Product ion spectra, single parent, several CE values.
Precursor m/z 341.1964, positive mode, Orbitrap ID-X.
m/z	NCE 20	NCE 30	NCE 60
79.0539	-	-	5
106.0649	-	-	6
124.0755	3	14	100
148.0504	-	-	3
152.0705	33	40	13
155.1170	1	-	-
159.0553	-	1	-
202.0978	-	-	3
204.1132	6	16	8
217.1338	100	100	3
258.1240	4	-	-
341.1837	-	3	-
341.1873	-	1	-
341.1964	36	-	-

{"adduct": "[M+H]+", "fragments": "217.1338 C13H17N2O+; 204.1132 C11H14N3O+", "formula": "C19H24N4O2", "smiles": "Cc1cnc(C(=O)N2CCCCC2c2nnc(C3CCC3)o2)c(C)c1"}
